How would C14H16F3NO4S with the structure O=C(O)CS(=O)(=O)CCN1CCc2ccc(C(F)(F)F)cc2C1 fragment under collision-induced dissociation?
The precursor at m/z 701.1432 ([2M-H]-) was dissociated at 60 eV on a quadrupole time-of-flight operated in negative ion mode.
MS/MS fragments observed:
| MZ | Abundance [%] | assignment |
| :-: | :-: | :-: |
| 63.9627 | 2 | O2S- |
| 78.9862 | 72 | CH3O2S- |
| 93.0008 | 4 | C2H5O2S- |
| 105.0017 | 100 | C3H5O2S- |
| 200.0715 | 3 |  |
CCS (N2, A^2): 243.5
